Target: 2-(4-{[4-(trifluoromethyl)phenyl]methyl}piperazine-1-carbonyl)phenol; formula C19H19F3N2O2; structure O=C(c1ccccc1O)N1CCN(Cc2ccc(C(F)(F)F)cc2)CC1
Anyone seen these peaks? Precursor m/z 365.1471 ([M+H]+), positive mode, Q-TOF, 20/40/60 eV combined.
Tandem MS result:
65.0385 (32) [C5H5+]; 85.0760 (104) [C4H9N2+]; 93.0337 (112) [C6H5O+]; 109.0451 (34) [C7H6F+]; 121.0287 (908) [C7H5O2+]; 159.0419 (350) [C8H6F3+]; 202.0838 (24) [C10H11F3N+]; 245.1264 (999) [C12H16F3N2+]; 365.1476 (332) [C19H20F3N2O2+]
Ion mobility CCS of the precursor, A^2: 187.8
